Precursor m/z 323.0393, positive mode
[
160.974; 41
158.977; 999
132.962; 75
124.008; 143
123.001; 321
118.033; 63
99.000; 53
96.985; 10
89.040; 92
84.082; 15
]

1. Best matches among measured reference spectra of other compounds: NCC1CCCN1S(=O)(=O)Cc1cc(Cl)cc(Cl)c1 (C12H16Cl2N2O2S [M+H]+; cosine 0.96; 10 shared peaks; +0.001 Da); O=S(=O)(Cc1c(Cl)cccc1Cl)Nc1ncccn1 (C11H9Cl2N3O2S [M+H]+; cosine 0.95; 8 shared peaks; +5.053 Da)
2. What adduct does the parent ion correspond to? [M+H]+
3. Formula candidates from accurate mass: C10H21Cl2O3PS (-1.8 ppm), C12H16Cl2N2O2S (+3.3 ppm), C9H13F3O7S (-4.3 ppm); 101 CHNOPSFCl formulas within 10 ppm
4. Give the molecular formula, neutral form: C12H16Cl2N2O2S
5. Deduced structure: NCC1CCCN1S(=O)(=O)Cc1ccc(Cl)c(Cl)c1
6. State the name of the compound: 1-{1-[(3,4-dichlorophenyl)methanesulfonyl]pyrrolidin-2-yl}methanamine
7. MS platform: Bruker timsTOF Pro 2
8. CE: 60 eV
9. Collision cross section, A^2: 167.2
